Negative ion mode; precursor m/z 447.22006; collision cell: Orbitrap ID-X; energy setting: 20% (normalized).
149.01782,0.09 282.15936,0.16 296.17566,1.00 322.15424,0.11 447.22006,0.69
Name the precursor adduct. [M-H]-
Calculate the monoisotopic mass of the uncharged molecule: 448.2275
Best-fit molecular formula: C26H29FN4O2
What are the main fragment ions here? 322.15424 C19H20N3O2-, 296.17566 C18H22N3O-, 282.15936 C17H20N3O-
Structural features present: amide; tertiary amine; benzene ring; pyrimidine; aryl fluoride
Structure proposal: CC(C)c1nc2c(c(=O)n1CC(=O)NCc1ccc(F)cc1)CCN(Cc1ccccc1)C2
